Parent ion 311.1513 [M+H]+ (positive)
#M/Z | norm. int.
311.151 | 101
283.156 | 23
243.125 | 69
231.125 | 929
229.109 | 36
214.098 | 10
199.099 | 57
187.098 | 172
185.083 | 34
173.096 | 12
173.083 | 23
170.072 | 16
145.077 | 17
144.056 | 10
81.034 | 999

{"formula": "C17H18N4O2", "precursor_ion": "C17H19N4O2+", "smiles": "c1coc(CNc2nc(N3CCOCC3)nc3ccccc23)c1", "instrument": "Bruker timsTOF Pro 2", "collision_energy": "40 eV", "ccs": "175.5"}
